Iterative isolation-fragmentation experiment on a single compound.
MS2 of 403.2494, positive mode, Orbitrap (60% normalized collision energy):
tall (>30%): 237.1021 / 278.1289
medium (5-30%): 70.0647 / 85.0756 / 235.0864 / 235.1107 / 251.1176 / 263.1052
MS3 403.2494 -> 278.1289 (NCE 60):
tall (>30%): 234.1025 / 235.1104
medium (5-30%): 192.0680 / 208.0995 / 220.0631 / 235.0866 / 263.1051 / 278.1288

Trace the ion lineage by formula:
C25H31N4O+ -(C8H15N)-> C17H16N3O+
Precursor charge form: [M+H]+. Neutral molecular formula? C25H30N4O. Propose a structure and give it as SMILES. COc1ccc(-c2nc(N3CCN(C4CCCCC4)CC3)c3ccccc3n2)cc1.
